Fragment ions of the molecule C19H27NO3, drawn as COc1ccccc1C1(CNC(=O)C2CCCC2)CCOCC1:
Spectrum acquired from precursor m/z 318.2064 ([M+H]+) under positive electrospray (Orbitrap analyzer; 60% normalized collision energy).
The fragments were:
41.039	5.8 [C3H5+]
69.070	100.0 [C5H9+]
91.054	6.2 [C7H7+]
97.065	12.4 [C6H9O+]
114.091	12.9 [C6H12NO+]
121.065	13.6 [C8H9O+]
144.057	9.7 [C10H8O+]
158.073	7.3 [C11H10O+]
159.080	11.6 [C11H11O+]
161.096	6.0 [C11H13O+]
172.088	11.2 [C12H12O+]
187.112	6.2 [C13H15O+]
